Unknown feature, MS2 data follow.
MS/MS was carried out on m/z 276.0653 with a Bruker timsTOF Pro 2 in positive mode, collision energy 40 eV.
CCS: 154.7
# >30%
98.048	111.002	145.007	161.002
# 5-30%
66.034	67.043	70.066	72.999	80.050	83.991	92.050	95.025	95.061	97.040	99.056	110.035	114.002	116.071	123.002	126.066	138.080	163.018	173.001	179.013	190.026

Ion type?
[M+H]+
State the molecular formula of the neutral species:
C9H13N3O5S
Which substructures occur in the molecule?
carboxylic acid, sulfonamide
Propose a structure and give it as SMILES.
C=CCN(CC(=O)O)S(=O)(=O)c1c(N)noc1C
